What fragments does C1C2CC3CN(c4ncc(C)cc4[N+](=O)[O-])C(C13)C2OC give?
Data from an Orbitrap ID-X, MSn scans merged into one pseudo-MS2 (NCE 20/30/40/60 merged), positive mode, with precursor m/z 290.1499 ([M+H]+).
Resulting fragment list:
258.124 | 100.0
204.077 | 41.6
290.150 | 32.9
159.079 | 26.1
212.118 | 20.9
158.071 | 15.7
145.028 | 15.0
145.076 | 11.4
